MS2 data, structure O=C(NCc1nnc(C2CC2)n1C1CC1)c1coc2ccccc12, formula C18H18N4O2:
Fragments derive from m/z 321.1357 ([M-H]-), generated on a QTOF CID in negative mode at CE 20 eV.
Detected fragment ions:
> peak_mz:117.035 | ab:80 | annotation:C8H5O-
> peak_mz:163.062 | ab:4 | annotation:C7H7N4O-
> peak_mz:200.073 | ab:4
> peak_mz:203.095 | ab:12 | annotation:C10H11N4O-
> peak_mz:278.132 | ab:9
> peak_mz:281.105 | ab:16 | annotation:C15H13N4O2-
> peak_mz:321.136 | ab:100 | annotation:C18H17N4O2-
CCS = 180.7
